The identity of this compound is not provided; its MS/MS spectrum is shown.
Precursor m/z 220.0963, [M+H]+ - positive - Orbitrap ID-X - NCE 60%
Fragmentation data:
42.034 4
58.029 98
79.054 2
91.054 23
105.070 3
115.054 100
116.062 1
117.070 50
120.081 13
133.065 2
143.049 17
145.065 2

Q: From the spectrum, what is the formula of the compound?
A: C12H13NO3
Q: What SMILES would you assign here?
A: CN1C(=O)CC(C(=O)O)C1c1ccccc1
